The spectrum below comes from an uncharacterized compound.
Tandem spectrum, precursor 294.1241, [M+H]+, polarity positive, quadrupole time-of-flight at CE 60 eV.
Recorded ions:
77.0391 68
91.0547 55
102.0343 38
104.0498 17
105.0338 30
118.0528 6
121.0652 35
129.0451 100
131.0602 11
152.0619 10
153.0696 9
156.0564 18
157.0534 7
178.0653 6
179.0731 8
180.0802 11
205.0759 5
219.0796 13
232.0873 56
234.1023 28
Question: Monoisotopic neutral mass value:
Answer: 293.1164
Question: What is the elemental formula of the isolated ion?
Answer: C17H16N3O2+
Question: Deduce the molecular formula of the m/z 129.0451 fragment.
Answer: C8H5N2+
Question: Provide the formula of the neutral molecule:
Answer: C17H15N3O2
Question: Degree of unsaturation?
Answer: 12
Question: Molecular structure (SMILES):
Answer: COC(C(=O)Nc1ccc2nccnc2c1)c1ccccc1
